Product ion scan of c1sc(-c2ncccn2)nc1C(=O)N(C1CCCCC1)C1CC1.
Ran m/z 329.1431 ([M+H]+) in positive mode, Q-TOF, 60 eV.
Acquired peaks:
data:
  79.0305: 21
  107.9912: 3
  118.0409: 8
  123.0021: 51
  135.0022: 12
  162.0127: 100
  189.0238: 3
  190.0100: 59
Ion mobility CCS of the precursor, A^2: 179.4
